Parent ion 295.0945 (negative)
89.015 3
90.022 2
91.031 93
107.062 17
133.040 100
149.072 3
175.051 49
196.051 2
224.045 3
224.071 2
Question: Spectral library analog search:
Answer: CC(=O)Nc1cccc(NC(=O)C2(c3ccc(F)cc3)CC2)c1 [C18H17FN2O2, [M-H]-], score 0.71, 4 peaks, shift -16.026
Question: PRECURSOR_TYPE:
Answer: [M-H]-
Question: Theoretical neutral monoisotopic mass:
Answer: 296.1022
Question: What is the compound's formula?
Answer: C14H12N6O2
Question: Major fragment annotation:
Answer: 175.051 C9H7N2O2-, 133.040 C7H5N2O-, 107.062 C6H7N2-
Question: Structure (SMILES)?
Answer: c1cc(C(=O)Nc2cccc(NC(C)=O)c2)cn2nnnc12
Question: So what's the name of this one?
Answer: N-(3-acetamidophenyl)-[1,2,3,4]tetrazolo[1,5-a]pyridine-6-carboxamide
Question: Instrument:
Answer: Bruker timsTOF Pro 2
Question: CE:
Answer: 40 eV
Question: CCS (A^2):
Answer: 170.2
